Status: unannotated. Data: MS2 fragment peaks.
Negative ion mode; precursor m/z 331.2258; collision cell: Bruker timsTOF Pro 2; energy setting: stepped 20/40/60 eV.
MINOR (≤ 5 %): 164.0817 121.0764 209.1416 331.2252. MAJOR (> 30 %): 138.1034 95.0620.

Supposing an [M-H]- ion, M works out to 331.2258 + 1.0073 = 332.2331 Da.
Accurate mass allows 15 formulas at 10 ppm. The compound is C17H28N6O (+1.9 ppm, 7 rings plus double bonds).
Annotated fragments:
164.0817 C8H10N3O-, loss of C9H17N3
138.1034 C7H12N3-, loss of C10H15N3O
121.0764 C7H9N2-, loss of C10H18N4O
95.0620 C5H7N2-, loss of C12H20N4O
Fragmentation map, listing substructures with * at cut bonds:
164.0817 *C(=O)NC(C)Cc1cc(C)[nH]n1
138.1034 *NC(C)Cc1cc(C)[nH]n1
121.0764 *C(C)Cc1cc(C)[nH]n1
95.0620 *Cc1cc(C)[nH]n1
The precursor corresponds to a C17H28N6O species with structure CCc1nn(C)c(CC)c1CNC(=O)NC(C)Cc1cc(C)[nH]n1.
